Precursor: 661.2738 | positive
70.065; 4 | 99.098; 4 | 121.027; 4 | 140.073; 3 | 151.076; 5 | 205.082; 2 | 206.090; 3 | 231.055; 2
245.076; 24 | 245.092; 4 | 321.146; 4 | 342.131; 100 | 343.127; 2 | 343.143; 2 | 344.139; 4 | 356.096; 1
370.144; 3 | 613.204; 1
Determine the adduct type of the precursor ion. [2M+Na]+. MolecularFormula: C17H21NO5. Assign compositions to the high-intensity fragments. 342.131 C17H21NNaO5+; 151.076 C9H11O2+; 121.027 C5H6NaO2+; 70.065 C4H8N+. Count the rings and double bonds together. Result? 8. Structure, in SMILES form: O=C(O)C1CCCN1C(=O)c1ccc(OCC2CCCO2)cc1. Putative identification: (2R)-1-{4-[(oxolan-2-yl)methoxy]benzoyl}pyrrolidine-2-carboxylic acid. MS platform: Bruker timsTOF Pro 2. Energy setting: 60 eV. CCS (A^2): 253.2.
